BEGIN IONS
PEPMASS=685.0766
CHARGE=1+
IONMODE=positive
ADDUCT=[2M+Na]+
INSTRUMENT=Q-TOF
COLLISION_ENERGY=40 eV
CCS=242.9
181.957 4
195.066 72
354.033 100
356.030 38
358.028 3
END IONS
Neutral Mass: 331.0434
Formula: C17H14ClNO2S
